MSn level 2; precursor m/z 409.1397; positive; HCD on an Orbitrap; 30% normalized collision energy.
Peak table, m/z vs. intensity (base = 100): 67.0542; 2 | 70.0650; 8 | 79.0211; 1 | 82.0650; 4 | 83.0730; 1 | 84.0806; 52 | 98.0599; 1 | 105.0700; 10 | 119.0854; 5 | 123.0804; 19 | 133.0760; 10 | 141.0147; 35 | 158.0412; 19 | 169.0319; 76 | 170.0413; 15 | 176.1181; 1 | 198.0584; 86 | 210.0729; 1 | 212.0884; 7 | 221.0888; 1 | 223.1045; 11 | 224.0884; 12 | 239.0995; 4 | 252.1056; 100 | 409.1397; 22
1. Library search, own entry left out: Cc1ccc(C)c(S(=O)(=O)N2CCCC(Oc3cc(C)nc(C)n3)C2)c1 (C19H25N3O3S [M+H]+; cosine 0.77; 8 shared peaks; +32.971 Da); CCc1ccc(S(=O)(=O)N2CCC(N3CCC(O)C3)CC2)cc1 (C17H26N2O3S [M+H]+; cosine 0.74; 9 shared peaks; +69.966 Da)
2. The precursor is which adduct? [M+H]+
3. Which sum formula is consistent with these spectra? C20H22F2N2O3S
4. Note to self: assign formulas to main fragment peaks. 252.1056 C13H18NO2S+, 224.0884 C12H12F2NO+, 198.0584 C9H12NO2S+, 170.0413 C8H6F2NO+, 169.0319 C8H9O2S+, 158.0412 C7H6F2NO+, 141.0147 C7H3F2O+, 84.0806 C5H10N+
5. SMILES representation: Cc1ccc(C)c(S(=O)(=O)N2CCCC2CNC(=O)c2c(F)cccc2F)c1
